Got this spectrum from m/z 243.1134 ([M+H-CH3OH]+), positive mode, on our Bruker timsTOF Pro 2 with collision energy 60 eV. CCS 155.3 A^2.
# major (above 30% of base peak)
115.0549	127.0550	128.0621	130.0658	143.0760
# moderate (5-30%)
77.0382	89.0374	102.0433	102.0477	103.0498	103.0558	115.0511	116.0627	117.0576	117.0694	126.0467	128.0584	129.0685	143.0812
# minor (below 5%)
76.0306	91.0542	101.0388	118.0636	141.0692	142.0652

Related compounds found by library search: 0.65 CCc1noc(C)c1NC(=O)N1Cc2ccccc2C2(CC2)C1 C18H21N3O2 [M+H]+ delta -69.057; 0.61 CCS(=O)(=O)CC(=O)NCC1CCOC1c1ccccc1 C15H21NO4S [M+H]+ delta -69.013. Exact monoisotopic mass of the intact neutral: 274.1317. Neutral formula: C15H18N2O3. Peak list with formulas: 130.0658 C9H8N+; 128.0621 C10H8+; 115.0549 C9H7+. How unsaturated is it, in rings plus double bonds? 8. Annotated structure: COC(=O)NCC(=O)N1Cc2ccccc2C2(CC2)C1.
